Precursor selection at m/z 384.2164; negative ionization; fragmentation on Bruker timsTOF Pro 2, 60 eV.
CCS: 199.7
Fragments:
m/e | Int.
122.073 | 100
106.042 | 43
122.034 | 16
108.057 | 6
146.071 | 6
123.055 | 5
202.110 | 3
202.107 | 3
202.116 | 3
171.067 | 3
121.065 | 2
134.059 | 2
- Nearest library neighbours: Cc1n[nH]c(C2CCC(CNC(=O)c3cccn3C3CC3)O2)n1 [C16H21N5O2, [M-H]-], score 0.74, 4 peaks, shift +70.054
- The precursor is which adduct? [M-H]-
- Provide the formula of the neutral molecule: C19H27N7O2
- Propose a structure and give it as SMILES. C1CCC(C(N)=O)C(NCC(=O)Nc2cc(C)nn2-c2nc(C)cc(C)n2)C1
